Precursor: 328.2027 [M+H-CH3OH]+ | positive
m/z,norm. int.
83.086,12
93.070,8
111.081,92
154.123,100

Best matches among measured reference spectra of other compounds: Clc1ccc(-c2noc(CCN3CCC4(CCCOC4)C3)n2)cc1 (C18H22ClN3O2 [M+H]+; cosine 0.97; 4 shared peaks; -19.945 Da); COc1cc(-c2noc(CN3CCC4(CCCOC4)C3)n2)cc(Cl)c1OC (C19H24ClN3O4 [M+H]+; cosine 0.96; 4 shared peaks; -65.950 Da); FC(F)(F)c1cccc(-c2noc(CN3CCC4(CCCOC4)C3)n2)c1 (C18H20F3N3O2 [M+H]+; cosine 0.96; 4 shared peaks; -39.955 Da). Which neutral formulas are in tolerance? C13H29N9OS (+0.2 ppm), C12H31ClFN7O2 (+1.3 ppm), C20H29N3O3 (+2.1 ppm), C16H25N9O (+9.6 ppm); 28 CHNOPSFCl formulas within 10 ppm. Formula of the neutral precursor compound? C20H29N3O3. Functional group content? amide; methoxy; urea; benzene ring; pyrrolidine. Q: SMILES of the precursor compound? CNC(=O)C1CCC(NC(=O)N2CCC(c3ccc(OC)cc3)C2)CC1. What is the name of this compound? 3-(4-methoxyphenyl)-N-[4-(methylcarbamoyl)cyclohexyl]pyrrolidine-1-carboxamide. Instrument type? Bruker timsTOF Pro 2. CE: 40 eV. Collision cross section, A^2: 175.6.
